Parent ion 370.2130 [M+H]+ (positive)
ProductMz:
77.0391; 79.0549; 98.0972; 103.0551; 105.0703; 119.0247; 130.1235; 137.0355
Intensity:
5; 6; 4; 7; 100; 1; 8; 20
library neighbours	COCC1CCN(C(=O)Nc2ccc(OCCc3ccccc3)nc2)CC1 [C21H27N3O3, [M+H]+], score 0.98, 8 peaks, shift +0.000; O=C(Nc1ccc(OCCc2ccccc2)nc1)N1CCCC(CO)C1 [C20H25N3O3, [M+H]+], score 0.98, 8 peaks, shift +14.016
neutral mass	369.2052
formula	C21H27N3O3
diagnostic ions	77.0391 = phenyl
groups	methoxy, urea, benzene ring, pyridine, piperidine
smiles	COCC1CCCN(C(=O)Nc2ccc(OCCc3ccccc3)nc2)C1
instrument	Bruker timsTOF Pro 2
collision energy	40 eV
ccs	191.5
